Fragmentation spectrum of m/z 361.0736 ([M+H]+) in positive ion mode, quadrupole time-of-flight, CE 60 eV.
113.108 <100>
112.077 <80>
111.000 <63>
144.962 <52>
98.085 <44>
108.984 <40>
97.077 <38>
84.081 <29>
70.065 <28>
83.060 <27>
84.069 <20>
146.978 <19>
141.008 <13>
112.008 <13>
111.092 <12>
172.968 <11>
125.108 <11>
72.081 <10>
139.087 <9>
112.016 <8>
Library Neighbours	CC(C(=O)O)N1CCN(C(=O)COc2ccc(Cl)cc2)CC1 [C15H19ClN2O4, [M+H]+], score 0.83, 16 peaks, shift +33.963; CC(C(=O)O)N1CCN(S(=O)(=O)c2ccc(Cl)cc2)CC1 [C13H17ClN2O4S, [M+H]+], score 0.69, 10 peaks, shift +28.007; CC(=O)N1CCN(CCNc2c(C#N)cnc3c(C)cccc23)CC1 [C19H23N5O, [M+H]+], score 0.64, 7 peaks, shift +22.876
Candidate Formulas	C15H18Cl2N2O4 (+5.4 ppm), C22H16OS2 (+5.7 ppm), C10H17FN2O9S (+6.8 ppm); 144 CHNOPSFCl formulas within 10 ppm
Formula	C15H18Cl2N2O4
Smiles	CC(C(=O)O)N1CCN(C(=O)COc2ccc(Cl)cc2Cl)CC1
